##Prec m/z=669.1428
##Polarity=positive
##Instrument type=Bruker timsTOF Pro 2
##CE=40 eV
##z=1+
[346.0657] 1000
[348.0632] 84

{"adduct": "[2M+Na]+", "formula": "C14H17N3O2S2", "fragments": "346.0657 C14H17N3NaO2S2+"}
